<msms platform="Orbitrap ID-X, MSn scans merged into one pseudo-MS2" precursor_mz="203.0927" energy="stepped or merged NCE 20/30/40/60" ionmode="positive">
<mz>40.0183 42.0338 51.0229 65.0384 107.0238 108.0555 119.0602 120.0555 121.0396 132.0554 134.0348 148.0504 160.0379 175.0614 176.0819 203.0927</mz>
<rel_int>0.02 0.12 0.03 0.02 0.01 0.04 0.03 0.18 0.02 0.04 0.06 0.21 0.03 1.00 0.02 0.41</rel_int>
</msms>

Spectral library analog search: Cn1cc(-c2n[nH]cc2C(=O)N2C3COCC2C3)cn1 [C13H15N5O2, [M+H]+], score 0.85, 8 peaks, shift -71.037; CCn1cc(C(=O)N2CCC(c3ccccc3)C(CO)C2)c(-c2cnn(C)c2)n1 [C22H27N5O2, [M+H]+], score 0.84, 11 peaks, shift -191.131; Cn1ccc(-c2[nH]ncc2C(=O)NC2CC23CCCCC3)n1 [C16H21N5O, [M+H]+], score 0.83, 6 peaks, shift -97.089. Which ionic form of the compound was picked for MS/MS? [M+H-H2O]+. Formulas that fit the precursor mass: C10H12N4O2 (-0.2 ppm), C10H20OS2 (+2.0 ppm), C5H13ClN8 (+3.7 ppm). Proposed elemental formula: C10H12N4O2. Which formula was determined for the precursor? C10H11N4O+. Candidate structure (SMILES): CCn1cc(C(=O)O)c(-c2cnn(C)c2)n1.
